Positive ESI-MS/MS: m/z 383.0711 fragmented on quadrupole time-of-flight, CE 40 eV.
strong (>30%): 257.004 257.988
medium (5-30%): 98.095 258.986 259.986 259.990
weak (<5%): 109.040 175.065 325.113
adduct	[M+Na]+
formula	C14H20N2O5S2
smiles	CN(CC(=O)NC1(C(=O)O)CCCCC1)S(=O)(=O)c1cccs1
